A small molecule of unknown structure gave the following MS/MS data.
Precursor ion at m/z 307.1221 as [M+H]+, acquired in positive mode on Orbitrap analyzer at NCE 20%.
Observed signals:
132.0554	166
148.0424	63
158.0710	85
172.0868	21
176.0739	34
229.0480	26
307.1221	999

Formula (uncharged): C14H18N4O2S. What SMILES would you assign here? CN(CC1CN(c2cccc(C#N)n2)C1)S(=O)(=O)C1CC1.
